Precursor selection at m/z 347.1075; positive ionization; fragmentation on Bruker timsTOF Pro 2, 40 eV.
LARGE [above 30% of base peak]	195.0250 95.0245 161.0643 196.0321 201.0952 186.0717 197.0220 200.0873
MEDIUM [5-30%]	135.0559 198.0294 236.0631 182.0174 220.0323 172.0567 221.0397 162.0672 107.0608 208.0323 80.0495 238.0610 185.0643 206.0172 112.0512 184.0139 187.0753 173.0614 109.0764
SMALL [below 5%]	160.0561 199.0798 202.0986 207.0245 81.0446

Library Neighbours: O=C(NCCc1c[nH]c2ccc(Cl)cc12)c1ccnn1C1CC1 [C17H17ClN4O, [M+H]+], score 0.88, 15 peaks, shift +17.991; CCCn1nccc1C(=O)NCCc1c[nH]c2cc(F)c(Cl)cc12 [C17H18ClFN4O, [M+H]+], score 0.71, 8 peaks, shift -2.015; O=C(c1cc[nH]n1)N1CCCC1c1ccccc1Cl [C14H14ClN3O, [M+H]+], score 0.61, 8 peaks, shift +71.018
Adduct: [M+H]+
Neutral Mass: 346.0997
Formula: C17H16ClFN4O
Smiles: c1(F)cc(Cl)cc2c(CCNC(=O)c3ccnn3C3CC3)c[nH]c12
